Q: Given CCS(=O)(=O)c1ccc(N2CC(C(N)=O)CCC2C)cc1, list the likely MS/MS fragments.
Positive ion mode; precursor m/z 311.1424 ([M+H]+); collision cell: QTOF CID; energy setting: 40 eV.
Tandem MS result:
Abundant [30-100%]: 266.122 [C14H20NO2S+],198.060 [C9H12NO2S+],173.121 [C12H15N+],158.098 [C11H12N+],226.090 [C11H16NO2S+],238.091 [C12H16NO2S+]. Less abundant [5-30%]: 212.075 [C10H14NO2S+],130.066 [C9H8N+],224.075 [C11H14NO2S+],170.027 [C7H8NO2S+],119.073 [C8H9N+],144.081 [C10H10N+],172.114,294.118 [C15H20NO3S+],196.043 [C9H10NO2S+],133.090 [C9H11N+].
CCS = 175.6
